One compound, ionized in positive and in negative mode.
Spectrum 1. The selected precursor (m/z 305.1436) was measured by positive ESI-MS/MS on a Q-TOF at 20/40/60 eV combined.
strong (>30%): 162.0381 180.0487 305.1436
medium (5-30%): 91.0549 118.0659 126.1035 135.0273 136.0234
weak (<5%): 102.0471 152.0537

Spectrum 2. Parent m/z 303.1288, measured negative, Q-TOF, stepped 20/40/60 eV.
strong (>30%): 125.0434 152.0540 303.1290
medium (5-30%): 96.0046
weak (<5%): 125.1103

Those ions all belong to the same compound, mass 304.1363 from 305.1436 as [M+H]+; 304.1361 from 303.1288 as [M-H]-.
Question: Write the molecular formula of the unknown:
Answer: C15H20N4OS
Question: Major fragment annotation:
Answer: from the [M+H]+ precursor, 180.0487 C9H10NOS+, 162.0381 C9H8NS+, 136.0234 C7H6NS+, 135.0273 C8H7S+, 126.1035 C6H12N3+
Question: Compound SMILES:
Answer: Cc1nn(C)c(NC(=O)c2scnc2C2CCCC2)c1C
